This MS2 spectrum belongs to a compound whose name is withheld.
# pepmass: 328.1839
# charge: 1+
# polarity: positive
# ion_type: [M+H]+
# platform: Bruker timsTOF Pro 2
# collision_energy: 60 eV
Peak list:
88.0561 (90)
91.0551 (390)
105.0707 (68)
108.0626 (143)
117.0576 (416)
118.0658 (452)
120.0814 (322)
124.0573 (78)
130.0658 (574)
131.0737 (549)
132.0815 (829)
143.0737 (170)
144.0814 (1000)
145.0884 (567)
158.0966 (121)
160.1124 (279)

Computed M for [M+H]+: 328.1839 - 1.0073 = 327.1766
Entry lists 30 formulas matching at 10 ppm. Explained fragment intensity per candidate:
C11H21N9O3 -0.3 ppm, 99%
C16H23F2N3O2 +2.4 ppm, 100%
C9H20F3N9O +7.1 ppm, 100%
C21H23F2N -9.9 ppm, 100%
While C16H23F2N3O2 and C21H23F2N explain an equal share of the peaks, the assignment goes to C16H23F2N3O2 (+2.4 ppm, RDBE 6).
Taking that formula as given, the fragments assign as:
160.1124 C11H14N+, loss of C5H10F2N2O2
158.0966 C11H12N+, loss of C5H12F2N2O2
145.0884 C10H11N+, loss of C6H13F2N2O2
124.0573 C4H8F2NO+, loss of C12H16N2O
118.0658 C5H9FNO+, loss of C11H15FN2O
117.0576 C8H7N+, loss of C8H17F2N2O2
108.0626 C4H8F2N+, loss of C12H16N2O2
91.0551 C4H8FO+, loss of C12H16FN3O
88.0561 C4H7FN+, loss of C12H17FN2O2
Fragment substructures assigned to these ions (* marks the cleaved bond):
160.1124 *CC1CCN(C)c2ccccc21
158.0966 *CC1CCN(C)c2ccccc21
145.0884 *C1CCN(C)c2ccccc21
124.0573 *N(CCO)CC(F)F
What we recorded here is 3-(2,2-difluoroethyl)-3-(2-hydroxyethyl)-1-[(1-methyl-1,2,3,4-tetrahydroquinolin-4-yl)methyl]urea, with formula C16H23F2N3O2 and SMILES CN1CCC(CNC(=O)N(CCO)CC(F)F)c2ccccc21.
